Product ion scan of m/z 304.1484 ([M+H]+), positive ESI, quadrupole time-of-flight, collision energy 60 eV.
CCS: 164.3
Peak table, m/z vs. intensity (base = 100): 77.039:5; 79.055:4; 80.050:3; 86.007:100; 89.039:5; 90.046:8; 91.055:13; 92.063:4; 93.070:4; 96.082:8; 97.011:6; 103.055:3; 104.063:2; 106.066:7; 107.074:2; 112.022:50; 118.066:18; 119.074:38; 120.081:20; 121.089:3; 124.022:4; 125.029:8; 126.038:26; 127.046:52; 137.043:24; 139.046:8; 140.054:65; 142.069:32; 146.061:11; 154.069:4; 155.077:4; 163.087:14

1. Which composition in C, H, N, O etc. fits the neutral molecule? C16H21N3OS
2. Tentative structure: CC(C)(C)c1ncc(CNc2ccc(CC(N)=O)cc2)s1
